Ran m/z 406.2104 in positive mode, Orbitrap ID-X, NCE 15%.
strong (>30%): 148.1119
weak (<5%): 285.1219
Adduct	[M+H]+
Candidate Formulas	C22H26F3N3O (+0.8 ppm), C13H29F2N5O7 (-0.9 ppm), C11H29ClFN9O4 (+4.0 ppm); 41 CHNOPSFCl formulas within 5 ppm
Formula	C22H26F3N3O
Fragments	148.1119 C10H14N+
Groups	amide, secondary amine, aniline nitrogen, benzene ring, pyrrolidine, trifluoromethyl
Smiles	CC(NC(=O)C1CNCC1c1ccc(C(F)(F)F)cc1)c1ccc(N(C)C)cc1
